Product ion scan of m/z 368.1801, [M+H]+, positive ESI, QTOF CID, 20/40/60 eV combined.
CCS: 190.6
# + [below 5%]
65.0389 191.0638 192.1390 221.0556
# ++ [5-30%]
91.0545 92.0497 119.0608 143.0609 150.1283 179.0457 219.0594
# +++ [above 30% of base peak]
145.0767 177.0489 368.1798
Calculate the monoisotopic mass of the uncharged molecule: 367.1718
Parent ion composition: C21H26N3OS+
Main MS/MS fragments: 219.0594 C11H11N2OS+, 177.0489 C9H9N2S+, 145.0767 C9H9N2+
Give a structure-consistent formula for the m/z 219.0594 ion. C11H11N2OS+
If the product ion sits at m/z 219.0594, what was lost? C10H15N
Substructure-indicative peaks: 91.0545 = benzyl/tropylium
Formula: C21H25N3OS
Double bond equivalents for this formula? 11
Substructure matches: amide, thioether, benzene ring, imidazole
Proposed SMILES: c1cccc2[nH]c(C(C)SCC(=O)NC(C)CCc3ccccc3)nc12
